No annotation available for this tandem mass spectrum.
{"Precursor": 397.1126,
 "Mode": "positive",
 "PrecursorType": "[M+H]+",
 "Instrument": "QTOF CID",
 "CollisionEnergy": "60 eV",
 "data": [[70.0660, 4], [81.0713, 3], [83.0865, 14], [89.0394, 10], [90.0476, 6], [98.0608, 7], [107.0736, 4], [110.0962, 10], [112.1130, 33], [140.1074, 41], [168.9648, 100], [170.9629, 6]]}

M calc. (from [M+H]+): 397.1126 - 1.0073 = 396.1053 Da
Allowing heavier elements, C18H25BrN2O3 fits at +1.2 ppm (RDBE 7).
Fragment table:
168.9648 C7H6Br+, loss of C11H20N2O3
140.1074 C8H14NO+, loss of C10H12BrNO2
112.1130 C7H14N+, loss of C11H12BrNO3
110.0962 C7H12N+, loss of C11H14BrNO3
98.0608 C5H8NO+, loss of C13H18BrNO2
89.0394 C7H5+, loss of C11H21BrN2O3
83.0865 C6H11+, loss of C12H15BrN2O3
Our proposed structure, C1C(C(=O)N(CCC(=O)O)Cc2cccc(Br)c2)CCN(C)C1C, matches the formula C18H25BrN2O3.
